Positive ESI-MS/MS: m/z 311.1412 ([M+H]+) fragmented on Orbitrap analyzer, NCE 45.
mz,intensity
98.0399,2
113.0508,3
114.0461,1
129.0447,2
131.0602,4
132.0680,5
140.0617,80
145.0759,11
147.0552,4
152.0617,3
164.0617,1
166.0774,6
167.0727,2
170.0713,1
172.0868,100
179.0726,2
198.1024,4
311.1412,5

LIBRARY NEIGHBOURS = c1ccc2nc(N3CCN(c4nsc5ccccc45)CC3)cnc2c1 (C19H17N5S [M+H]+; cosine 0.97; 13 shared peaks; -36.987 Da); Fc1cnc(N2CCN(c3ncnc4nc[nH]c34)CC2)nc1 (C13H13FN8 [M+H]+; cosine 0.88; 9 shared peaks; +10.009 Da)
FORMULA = C16H15FN6
FRAGMENTS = 198.1024 C12H12N3+; 172.0868 C10H10N3+; 166.0774 C8H9FN3+; 140.0617 C6H7FN3+; 131.0602 C8H7N2+
SMILES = Fc1cnc(N2CCN(c3cnc4ccccc4n3)CC2)nc1
